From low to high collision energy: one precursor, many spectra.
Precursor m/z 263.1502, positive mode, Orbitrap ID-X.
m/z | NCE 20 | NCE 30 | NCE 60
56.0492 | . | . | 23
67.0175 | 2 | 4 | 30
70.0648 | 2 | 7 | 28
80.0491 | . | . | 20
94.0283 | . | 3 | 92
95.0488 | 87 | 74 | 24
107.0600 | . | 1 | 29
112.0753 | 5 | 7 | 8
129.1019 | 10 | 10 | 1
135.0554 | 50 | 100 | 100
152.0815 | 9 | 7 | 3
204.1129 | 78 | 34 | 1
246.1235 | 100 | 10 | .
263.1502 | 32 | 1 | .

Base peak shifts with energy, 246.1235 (C13H16N3O2+) first, then 135.0554 (C7H7N2O+) at the top of the ramp.
{"adduct": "[M+H]+", "formula": "C13H18N4O2", "smiles": "Cc1ncc(C(=O)NC2(CC(N)=O)CCC2)c(C)n1"}
